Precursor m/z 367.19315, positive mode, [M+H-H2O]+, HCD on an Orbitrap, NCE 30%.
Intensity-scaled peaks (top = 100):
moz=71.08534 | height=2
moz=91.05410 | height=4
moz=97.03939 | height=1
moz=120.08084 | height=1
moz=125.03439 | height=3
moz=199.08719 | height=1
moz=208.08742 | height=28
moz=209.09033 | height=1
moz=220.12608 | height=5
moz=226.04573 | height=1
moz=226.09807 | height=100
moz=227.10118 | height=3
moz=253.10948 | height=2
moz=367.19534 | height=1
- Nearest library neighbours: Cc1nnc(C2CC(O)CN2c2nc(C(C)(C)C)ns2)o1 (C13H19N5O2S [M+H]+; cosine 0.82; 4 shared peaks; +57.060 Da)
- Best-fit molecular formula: C19H25BN4O4
- Identify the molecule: Bortezomib
- Structure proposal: CC(C)CC(NC(=O)C(Cc1ccccc1)NC(=O)c1cnccn1)B(O)O
